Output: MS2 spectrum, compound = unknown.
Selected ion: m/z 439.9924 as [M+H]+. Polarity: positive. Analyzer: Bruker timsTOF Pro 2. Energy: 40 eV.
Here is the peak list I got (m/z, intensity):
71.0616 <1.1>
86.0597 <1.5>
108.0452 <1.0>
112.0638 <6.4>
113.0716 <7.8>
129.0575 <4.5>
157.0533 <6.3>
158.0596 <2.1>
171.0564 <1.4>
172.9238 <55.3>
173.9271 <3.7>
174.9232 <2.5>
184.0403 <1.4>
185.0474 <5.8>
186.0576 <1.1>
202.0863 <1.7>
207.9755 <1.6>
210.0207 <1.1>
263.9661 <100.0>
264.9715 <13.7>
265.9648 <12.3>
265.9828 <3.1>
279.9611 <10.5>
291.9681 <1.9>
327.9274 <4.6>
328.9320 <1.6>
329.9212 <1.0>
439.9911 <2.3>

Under [M+H]+, neutral M equals 439.9924 - 1.0073 = 438.9851 Da.
Allowing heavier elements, C16H14BrN3O5S fits at +3.1 ppm (RDBE 11).
Diagnostic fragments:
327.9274 C11H7BrNO4S+, loss of C5H8N2O
263.9661 C11H7BrNO2+, loss of C5H8N2O3S
172.9238 C5H2BrO2+, loss of C11H13N3O3S
113.0716 C5H9N2O+, loss of C11H6BrNO4S
112.0638 C5H8N2O+, loss of C11H7BrNO4S
Candidate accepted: Cc1noc(NS(=O)(=O)c2ccc(NC(=O)c3ccc(Br)o3)cc2)c1C, C16H14BrN3O5S.
